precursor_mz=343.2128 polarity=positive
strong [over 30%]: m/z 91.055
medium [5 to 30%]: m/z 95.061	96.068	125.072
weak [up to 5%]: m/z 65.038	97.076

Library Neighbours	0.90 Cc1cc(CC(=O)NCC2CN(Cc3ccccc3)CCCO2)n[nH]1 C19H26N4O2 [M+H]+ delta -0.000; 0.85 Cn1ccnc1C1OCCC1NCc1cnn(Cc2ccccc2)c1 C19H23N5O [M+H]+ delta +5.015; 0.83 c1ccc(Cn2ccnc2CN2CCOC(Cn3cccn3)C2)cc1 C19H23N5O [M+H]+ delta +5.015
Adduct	[M+H]+
Formula	C19H26N4O2
Precursor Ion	C19H27N4O2+
Rdbe	9
Smiles	N(C(=O)C1CCN(Cc2ccccc2)CC1)C(CO)c1ccnn1C
Instrument	Bruker timsTOF Pro 2
Collision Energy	60 eV
Ccs	182.8
